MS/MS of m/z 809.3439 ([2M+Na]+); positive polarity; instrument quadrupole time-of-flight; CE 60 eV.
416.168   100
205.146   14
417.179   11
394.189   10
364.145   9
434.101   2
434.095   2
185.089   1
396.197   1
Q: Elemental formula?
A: C19H22F3N5O
Q: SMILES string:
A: O=C(CN1CCCC(c2nncn2C2CC2)C1)Nc1cccc(C(F)(F)F)c1
